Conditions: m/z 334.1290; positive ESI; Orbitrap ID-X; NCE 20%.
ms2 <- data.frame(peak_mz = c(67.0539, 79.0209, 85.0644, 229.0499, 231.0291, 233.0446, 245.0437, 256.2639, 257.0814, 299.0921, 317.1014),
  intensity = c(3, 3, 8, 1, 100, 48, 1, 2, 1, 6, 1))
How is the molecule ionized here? [M+NH4]+
What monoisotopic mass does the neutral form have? 316.0947
Candidate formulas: C17H16O6 (+1.5 ppm), C9H14FN8O2P (-3.0 ppm), C12H17ClN4O4 (+4.2 ppm); 31 CHNOPSFCl formulas within 5 ppm
Which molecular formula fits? C17H16O6
Into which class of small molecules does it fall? Coumarins and derivatives / Furanocoumarins
Which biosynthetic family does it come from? Shikimates and Phenylpropanoids / Coumarins
Name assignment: Byakangelicol
Propose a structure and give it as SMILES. O=c1ccc2c(OC)c3ccoc3c(OCC3OC3(C)C)c2o1
In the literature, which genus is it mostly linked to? Angelica
